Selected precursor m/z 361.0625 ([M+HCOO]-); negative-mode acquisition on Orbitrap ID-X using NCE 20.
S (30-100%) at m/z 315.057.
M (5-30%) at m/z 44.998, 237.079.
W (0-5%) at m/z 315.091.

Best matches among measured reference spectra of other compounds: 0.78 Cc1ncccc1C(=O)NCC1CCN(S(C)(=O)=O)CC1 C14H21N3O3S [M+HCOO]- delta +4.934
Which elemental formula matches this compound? C13H17ClN2O3S
Fragment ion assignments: 315.057 C13H16ClN2O3S-; 237.079 C12H14ClN2O-
Groups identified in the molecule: amide; sulfonamide; benzene ring; piperidine; aryl chloride
Propose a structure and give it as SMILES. CS(=O)(=O)N1CCCC(NC(=O)c2cccc(Cl)c2)C1
Identified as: 3-chloro-N-(1-methylsulfonylpiperidin-3-yl)benzamide
